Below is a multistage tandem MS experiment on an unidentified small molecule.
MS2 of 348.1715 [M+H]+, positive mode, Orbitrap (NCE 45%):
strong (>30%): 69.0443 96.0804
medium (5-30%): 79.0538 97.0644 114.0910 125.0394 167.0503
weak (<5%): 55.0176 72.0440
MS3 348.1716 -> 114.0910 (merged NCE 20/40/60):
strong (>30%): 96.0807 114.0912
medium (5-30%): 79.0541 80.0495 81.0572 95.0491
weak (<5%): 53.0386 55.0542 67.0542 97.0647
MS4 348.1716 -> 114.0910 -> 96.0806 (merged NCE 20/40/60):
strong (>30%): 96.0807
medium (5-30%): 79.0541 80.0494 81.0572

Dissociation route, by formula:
C18H23FN3O3+ -(C12H11FN2O2)-> C6H12NO+ -(H2O)-> C6H10N+
What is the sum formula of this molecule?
C18H22FN3O3
Structure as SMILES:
Fc1ccccc1OCCC(=O)NC1CC(Cn2ccnc2)CC1O
